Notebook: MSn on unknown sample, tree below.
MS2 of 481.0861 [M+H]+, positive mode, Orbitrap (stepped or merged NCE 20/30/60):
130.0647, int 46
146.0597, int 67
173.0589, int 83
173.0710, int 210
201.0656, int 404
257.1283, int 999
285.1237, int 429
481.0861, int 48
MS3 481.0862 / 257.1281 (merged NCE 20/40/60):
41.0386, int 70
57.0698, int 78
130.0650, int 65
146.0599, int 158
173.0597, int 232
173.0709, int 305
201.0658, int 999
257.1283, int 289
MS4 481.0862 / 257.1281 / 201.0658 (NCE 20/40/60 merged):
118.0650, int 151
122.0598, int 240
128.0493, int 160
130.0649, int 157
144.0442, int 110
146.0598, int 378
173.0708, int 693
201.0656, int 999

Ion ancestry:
C23H22BrN4O3+, minus C8H5BrN2O gives C15H17N2O2+, minus C4H8 gives C11H9N2O2+
What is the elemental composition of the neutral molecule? C23H21BrN4O3. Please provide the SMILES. CCCCOc1ccc(-c2ccc(=O)n(Cc3nc(-c4ccccc4Br)no3)n2)cc1. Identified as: 2-{[3-(2-BROMOPHENYL)-1,2,4-OXADIAZOL-5-YL]METHYL}-6-(4-BUTOXYPHENYL)-2,3-DIHYDROPYRIDAZIN-3-ONE.
